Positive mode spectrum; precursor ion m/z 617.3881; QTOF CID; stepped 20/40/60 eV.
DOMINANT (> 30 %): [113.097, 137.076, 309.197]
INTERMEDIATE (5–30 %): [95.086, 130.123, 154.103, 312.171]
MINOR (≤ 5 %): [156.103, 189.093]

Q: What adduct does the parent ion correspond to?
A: [2M+H]+
Q: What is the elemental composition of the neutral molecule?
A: C17H25FN2O2
Q: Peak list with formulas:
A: 309.197 C17H26FN2O2+, 154.103 C9H13FN+, 137.076 C9H10F+, 130.123 C7H16NO+, 113.097 C7H13O+, 95.086 C7H11+
Q: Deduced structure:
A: Cc1cc(CNC(=O)NC(C)C2CCOCC2)cc(C)c1F
